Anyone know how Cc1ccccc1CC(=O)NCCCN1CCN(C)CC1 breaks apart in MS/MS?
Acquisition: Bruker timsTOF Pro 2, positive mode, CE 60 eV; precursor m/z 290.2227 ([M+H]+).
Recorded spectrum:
STRONG (above 30% of base peak) | 105.0704
MEDIUM (5-30%) | 77.0389 / 79.0547 / 103.0548
CCS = 169.9
